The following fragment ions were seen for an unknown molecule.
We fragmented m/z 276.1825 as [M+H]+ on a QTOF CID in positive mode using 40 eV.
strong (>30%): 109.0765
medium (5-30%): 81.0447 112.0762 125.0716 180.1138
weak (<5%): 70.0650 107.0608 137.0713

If [M+H]+ is correct, the neutral compound is 276.1825 - 1.0073 = 275.1752 Da.
Formula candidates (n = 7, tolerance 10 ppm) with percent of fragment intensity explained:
C11H22FN5O2 -1.9 ppm, 90%
C14H21N5O +2.2 ppm, 100%
C12H26N3O2P -3.8 ppm, 90%
C13H25NO5 +7.1 ppm, 17%
Fragment-based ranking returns C14H21N5O; error = +2.2 ppm, RDBE = 7.
Annotated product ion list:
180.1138 C9H14N3O+, loss of C5H8N2
125.0716 C6H9N2O+, loss of C8H13N3
112.0762 C6H10NO+, loss of C8H12N4
109.0765 C6H9N2+, loss of C8H13N3O
107.0608 C6H7N2+, loss of C8H15N3O
81.0447 C4H5N2+, loss of C10H17N3O
Top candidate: 4-[(1-ethyl-1H-imidazol-2-yl)methyl]-2-[(1H-pyrazol-1-yl)methyl]morpholine, C14H21N5O, SMILES CCn1ccnc1CN1CCOC(Cn2cccn2)C1
Can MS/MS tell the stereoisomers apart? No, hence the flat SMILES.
